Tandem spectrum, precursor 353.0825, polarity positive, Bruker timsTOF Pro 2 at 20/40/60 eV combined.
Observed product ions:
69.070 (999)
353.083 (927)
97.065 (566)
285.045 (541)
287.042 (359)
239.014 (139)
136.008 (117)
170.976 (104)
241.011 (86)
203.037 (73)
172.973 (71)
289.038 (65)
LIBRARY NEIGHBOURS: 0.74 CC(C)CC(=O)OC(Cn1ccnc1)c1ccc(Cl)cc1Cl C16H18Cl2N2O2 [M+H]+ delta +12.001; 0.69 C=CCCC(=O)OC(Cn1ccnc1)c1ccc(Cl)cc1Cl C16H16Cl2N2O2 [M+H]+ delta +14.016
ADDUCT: [M+H]+
FORMULA: C17H18Cl2N2O2
FRAGMENTS: 285.045 C14H15Cl2O2+, 97.065 C6H9O+, 69.070 C5H9+
SMILES: O=C(OC(Cn1ccnc1)c1ccc(Cl)cc1Cl)C1CCCC1
NAME: 1-(2,4-dichlorophenyl)-2-(1H-imidazol-1-yl)ethyl cyclopentanecarboxylate
